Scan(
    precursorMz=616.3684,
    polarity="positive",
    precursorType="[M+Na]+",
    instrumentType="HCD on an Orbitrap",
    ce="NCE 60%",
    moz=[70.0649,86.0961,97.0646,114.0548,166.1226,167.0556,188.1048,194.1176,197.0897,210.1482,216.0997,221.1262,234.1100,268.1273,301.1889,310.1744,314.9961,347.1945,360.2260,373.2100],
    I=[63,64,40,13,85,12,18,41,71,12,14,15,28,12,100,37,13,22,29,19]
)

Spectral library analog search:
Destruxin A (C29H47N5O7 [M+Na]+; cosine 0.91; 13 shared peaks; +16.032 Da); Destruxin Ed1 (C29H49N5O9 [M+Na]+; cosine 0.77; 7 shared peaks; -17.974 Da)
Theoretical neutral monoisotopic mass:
593.3788
Which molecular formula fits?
C30H51N5O7
Label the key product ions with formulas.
86.0961 C5H12N+, 70.0649 C4H8N+
What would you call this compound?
Destruxin B
Tentative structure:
N12CCCC1C(=O)NC(C(C)CC)C(=O)N(C)C(C(C)C)C(=O)N(C)C(C)C(=O)NCCC(=O)OC(CC(C)C)C2=O
